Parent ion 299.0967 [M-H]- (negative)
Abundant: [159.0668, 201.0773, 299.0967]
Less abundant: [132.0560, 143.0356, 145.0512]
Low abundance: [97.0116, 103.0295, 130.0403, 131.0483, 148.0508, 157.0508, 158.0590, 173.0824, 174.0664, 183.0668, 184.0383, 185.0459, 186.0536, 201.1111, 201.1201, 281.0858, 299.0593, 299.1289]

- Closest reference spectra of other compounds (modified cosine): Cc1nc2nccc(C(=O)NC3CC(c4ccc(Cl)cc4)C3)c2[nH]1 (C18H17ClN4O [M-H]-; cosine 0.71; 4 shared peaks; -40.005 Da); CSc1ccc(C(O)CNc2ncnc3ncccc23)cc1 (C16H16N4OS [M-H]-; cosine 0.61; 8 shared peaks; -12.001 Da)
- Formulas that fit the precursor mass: C15H16N4OS (-1.7 ppm), C9H15F3N4O4 (-1.9 ppm), C16H22Cl2O (-2.6 ppm), C17H17ClN2O (+3.5 ppm), C11H19ClF2N2O3 (-4.2 ppm); 19 CHNOPSFCl formulas within 5 ppm
- Which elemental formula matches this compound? C15H16N4OS
- Exercise: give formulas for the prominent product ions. 201.0773 C10H9N4O-; 159.0668 C8H7N4-; 145.0512 C7H5N4-; 143.0356 C7H3N4-; 132.0560 C7H6N3-
- Proposed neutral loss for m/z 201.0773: C5H6S
- Elucidated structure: CC(O)(CNc1ncnc2cnccc12)Cc1ccsc1
- Which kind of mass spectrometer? Orbitrap ID-X
- CE: stepped or merged NCE 20/30/60
